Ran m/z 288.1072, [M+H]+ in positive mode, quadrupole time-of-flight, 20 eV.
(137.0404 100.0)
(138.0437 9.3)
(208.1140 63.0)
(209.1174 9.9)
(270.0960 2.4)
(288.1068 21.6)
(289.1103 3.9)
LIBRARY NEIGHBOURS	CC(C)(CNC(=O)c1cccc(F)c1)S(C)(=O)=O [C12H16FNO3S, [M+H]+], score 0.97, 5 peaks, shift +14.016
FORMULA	C13H18FNO3S
GROUPS	amide, sulfone, benzene ring, aryl fluoride
SMILES	Cc1ccc(C(=O)NCC(C)(C)S(C)(=O)=O)c(F)c1
